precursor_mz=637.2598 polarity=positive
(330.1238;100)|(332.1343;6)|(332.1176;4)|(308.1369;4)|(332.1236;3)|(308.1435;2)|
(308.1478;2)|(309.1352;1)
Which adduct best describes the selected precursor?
[2M+Na]+
Predicted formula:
C15H21N3O2S
Which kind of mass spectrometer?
Bruker timsTOF Pro 2
CE:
20 eV
Collision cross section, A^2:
243.2
